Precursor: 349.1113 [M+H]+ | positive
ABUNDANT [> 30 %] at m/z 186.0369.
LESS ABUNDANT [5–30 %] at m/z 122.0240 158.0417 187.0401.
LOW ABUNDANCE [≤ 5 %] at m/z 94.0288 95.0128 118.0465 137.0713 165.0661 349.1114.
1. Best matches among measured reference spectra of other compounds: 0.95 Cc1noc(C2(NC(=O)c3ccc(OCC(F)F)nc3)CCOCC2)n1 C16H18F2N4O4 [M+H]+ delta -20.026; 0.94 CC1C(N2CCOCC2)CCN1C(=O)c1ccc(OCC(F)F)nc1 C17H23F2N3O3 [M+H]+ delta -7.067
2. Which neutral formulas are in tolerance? C9H20ClF2N6O2P (-0.5 ppm), C16H14F2N4O3 (+1.8 ppm), C11H23ClFN2O5P (+6.6 ppm), C12H20ClF3N2O4 (-6.7 ppm); 99 CHNOPSFCl formulas within 10 ppm
3. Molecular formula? C16H14F2N4O3
4. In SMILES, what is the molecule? Cn1nc(-c2ccco2)cc1NC(=O)c1ccc(OCC(F)F)nc1
5. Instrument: Bruker timsTOF Pro 2
6. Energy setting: 40 eV
7. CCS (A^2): 187.0
